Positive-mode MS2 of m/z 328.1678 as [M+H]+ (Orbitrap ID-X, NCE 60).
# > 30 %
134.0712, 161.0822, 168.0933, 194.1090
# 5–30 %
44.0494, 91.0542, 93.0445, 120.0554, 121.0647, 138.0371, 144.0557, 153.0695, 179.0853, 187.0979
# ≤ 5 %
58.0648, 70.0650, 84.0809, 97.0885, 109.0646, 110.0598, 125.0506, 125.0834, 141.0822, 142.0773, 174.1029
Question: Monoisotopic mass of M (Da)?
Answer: 327.1608
Question: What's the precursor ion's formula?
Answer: C16H19FN7+
Question: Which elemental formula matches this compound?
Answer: C16H18FN7
Question: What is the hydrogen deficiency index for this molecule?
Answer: 11
Question: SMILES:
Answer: CCc1ncnc(N2CCN(c3ncnc4cc[nH]c34)CC2)c1F
